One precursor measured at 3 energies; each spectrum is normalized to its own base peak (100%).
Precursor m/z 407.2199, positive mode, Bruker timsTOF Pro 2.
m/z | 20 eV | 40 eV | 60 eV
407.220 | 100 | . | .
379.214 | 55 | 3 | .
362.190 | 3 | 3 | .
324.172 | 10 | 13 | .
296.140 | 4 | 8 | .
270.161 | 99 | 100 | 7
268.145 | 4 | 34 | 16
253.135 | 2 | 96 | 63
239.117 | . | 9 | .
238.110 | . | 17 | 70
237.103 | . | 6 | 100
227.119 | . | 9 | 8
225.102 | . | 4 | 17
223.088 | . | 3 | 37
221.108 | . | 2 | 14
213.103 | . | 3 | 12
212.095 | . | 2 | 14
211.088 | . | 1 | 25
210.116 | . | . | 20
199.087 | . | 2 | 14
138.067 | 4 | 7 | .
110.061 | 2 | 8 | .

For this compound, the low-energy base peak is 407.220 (C22H27N6O2+) and the high-energy base peak is 237.103 (C15H13N2O+).
Adduct	[M+H]+
Fragments	324.172 C19H22N3O2+; 270.161 C16H20N3O+; 268.145 C16H18N3O+; 253.135 C16H17N2O+; 237.103 C15H13N2O+; 225.102 C14H13N2O+; 223.088 C14H11N2O+; 221.108 C15H13N2+
Formula	C22H26N6O2
Smiles	COc1ccccc1-c1ccnc(C2CCN(C(=O)CCCc3c[nH]nn3)CC2)n1
